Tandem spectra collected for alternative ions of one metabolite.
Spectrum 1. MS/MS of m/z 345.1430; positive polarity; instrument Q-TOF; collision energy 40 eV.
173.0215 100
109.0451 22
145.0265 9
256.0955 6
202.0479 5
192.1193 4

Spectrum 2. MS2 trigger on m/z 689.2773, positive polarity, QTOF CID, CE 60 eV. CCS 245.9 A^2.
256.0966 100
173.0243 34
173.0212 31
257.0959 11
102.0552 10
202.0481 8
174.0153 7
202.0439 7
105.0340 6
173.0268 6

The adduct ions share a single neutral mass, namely 344.1357 from 345.1430 as [M+H]+, 344.1350 from 689.2773 as [2M+H]+.
formula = C16H19F3N2O3
fragments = from the [M+H]+ precursor, 256.0955 C13H13F3NO+, 202.0479 C9H7F3NO+, 173.0215 C8H4F3O+, 145.0265 C7H4F3+, 109.0451 C7H6F+
smiles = CN(CC(=O)O)C1CCN(C(=O)c2cccc(C(F)(F)F)c2)CC1
name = 2-[methyl({1-[3-(trifluoromethyl)benzoyl]piperidin-4-yl})amino]acetic acid
